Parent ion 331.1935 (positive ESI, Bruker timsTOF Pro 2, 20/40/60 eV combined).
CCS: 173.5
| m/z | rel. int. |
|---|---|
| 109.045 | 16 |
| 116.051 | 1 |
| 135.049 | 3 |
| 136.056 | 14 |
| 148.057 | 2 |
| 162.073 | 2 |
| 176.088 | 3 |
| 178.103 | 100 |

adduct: [M+H]+
neutral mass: 330.1856
candidate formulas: C18H23FN4O (+1.9 ppm), C12H25F3N4O3 (-5.0 ppm), C15H27FN4OS (-8.3 ppm); 30 CHNOPSFCl formulas within 10 ppm
formula: C18H23FN4O
precursor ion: C18H24FN4O+
fragments: 178.103 C11H13FN+, 136.056 C8H7FN+, 109.045 C7H6F+
rdbe: 9
smiles: OC1CC(NCc2c(F)cccc2N2CCCC2)C1n1cccn1
name: (1R,2R,3S)-3-({[2-fluoro-6-(pyrrolidin-1-yl)phenyl]methyl}amino)-2-(1H-pyrazol-1-yl)cyclobutan-1-ol
